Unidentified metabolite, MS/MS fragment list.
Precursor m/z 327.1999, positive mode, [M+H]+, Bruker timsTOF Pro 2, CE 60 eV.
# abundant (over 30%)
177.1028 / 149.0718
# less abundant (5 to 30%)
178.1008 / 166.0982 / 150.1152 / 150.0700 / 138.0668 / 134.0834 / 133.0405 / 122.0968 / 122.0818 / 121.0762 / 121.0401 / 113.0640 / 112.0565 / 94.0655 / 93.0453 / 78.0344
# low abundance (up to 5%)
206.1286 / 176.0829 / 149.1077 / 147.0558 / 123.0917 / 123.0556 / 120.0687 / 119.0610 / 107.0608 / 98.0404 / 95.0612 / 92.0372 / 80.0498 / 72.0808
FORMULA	C16H24F2N4O
SMILES	c1nc(N(CC)CC)ccc1C(=O)NCC1CCNCC1(F)F
